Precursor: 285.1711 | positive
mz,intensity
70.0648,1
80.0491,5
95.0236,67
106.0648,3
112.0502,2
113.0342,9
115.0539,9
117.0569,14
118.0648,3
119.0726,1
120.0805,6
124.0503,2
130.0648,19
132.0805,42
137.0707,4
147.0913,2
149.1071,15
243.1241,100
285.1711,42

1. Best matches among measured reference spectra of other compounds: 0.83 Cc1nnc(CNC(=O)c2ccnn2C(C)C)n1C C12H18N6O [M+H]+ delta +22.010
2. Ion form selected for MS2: [M+H]+
3. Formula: C16H20N4O
4. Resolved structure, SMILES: c1ccncc1C1CCCN1C(=O)c1ccnn1C(C)C
5. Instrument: Orbitrap ID-X
6. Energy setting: NCE 20/30/60 merged
